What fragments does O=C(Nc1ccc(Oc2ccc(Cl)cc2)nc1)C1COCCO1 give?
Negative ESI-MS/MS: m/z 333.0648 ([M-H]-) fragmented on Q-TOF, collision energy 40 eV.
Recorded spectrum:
5-30%: 72.9937; 68.9982 [C3HO2-]; 101.0241 [C4H5O3-]; 126.9954 [C6H4ClO-]
>30%: 219.0337 [C11H8ClN2O-]; 135.0198 [C6H3N2O2-]; 108.0331 [C5H4N2O-]; 333.0665 [C16H14ClN2O4-]
CCS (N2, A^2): 185.4
